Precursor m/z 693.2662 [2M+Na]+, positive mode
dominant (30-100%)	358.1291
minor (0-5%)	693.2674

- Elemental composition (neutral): C18H17N5O2
- Instrument: Bruker timsTOF Pro 2
- Which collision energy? stepped 20/40/60 eV
- CCS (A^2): 270.6
